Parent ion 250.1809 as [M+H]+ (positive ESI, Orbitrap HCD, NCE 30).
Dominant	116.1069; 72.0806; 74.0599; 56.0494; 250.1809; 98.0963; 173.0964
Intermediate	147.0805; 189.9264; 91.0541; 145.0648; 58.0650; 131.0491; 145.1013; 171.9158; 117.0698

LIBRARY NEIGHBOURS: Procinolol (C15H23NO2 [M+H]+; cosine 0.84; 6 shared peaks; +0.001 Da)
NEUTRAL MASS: 249.1729
FORMULA: C15H23NO2
DIAGNOSTIC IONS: 91.0541 = benzyl/tropylium
CLASS: Phenol ethers
GROUPS: alcohol; secondary amine; benzene ring
SMILES: CC(C)NCC(O)COc1ccccc1CC=C
NAME: Alprenolol
